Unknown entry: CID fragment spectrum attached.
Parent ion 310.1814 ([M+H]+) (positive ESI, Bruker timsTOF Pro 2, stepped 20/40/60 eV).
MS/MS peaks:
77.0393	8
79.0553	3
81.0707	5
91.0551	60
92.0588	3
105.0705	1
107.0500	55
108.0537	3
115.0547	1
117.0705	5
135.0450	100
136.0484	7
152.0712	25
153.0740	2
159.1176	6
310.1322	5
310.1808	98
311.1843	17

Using [M+H]+, the arithmetic 310.1814 - 1.0073 gives 309.1741 Da for M.
Taking C20H23NO2 from the 19 candidates at 10 ppm (+4.0 ppm error, RDBE 10).
Fragment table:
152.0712 C8H10NO2+, loss of C12H14
135.0450 C8H7O2+, loss of C12H17N
107.0500 C7H7O+, loss of C13H17NO
91.0551 C7H7+, loss of C13H17NO2; benzyl/tropylium
77.0393 C6H5+, loss of C14H19NO2; phenyl
Fragment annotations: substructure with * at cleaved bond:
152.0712 *NCc1ccc(C(=O)O)cc1
135.0450 *Cc1ccc(C(=O)O)cc1
107.0500 *C(=O)c1ccc(*)cc1
91.0551 *Cc1ccccc1
This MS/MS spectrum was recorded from O=C(O)c1ccc(CNC2CCC(Cc3ccccc3)C2)cc1, which has the formula C20H23NO2.
